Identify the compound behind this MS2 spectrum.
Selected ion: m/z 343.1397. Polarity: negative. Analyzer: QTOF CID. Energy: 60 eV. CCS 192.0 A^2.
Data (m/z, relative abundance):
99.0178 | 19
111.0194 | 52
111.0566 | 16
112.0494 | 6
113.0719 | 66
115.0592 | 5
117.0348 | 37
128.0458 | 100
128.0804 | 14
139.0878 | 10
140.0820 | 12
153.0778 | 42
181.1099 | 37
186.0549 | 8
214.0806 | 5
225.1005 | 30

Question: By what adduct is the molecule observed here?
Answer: [M-H]-
Question: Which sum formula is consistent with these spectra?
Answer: C17H20N4O4
Question: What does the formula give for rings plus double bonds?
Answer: 10
Question: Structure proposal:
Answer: O=C(NCCc1nc(=O)o[nH]1)C1CCCN1C(=O)Cc1ccccc1
Question: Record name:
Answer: N-[2-(5-oxo-2,5-dihydro-1,2,4-oxadiazol-3-yl)ethyl]-1-(2-phenylacetyl)pyrrolidine-2-carboxamide
